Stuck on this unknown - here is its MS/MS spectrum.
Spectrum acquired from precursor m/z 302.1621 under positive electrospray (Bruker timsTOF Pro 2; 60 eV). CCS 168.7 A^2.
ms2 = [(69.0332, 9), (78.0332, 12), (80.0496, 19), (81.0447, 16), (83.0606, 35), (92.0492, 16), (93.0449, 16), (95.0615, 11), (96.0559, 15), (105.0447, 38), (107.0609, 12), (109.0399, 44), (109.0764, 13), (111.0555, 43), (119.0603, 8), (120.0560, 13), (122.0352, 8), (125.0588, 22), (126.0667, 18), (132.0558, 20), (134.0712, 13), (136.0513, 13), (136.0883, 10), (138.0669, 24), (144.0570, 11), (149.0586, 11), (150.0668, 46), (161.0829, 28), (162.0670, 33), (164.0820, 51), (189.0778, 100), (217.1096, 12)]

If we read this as [M+H]+, the neutral should be 302.1621 - 1.0073 = 301.1548 Da.
How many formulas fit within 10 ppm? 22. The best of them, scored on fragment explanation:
C13H24N3O3P -2.3 ppm, 93%
C15H19N5O2 +3.2 ppm, 100%
C10H20ClN9 +6.0 ppm, 92%
Best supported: C15H19N5O2, mass error +3.2 ppm, RDBE 9.
Proposed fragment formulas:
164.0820 C8H10N3O+, loss of C7H10N2O
150.0668 C7H8N3O+, loss of C8H12N2O
111.0555 C5H7N2O+, loss of C10H13N3O
109.0399 C5H5N2O+, loss of C10H15N3O
105.0447 C6H5N2+, loss of C9H15N3O2
It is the C15H19N5O2 compound drawn as c1(C2CCCN(c3nccn(C)c3=O)C2)noc(C2CC2)n1.
